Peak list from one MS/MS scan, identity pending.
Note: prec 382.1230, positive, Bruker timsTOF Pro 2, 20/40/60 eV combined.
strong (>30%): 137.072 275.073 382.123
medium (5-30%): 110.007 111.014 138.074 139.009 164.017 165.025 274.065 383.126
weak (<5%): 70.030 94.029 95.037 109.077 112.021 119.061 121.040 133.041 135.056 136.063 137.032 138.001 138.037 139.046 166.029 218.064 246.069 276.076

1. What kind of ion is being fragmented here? [M+H]+
2. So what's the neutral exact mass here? 381.1147
3. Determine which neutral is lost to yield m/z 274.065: C7H8O
4. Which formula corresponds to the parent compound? C20H19N3O3S
5. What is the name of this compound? 2-{2-[(4-methylphenoxy)methyl]-1,3-thiazol-4-yl}-1-{2H,3H,4H-pyrido[4,3-b][1,4]oxazin-4-yl}ethan-1-one
6. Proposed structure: Cc1ccc(OCc2nc(CC(=O)N3CCOc4ccncc43)cs2)cc1
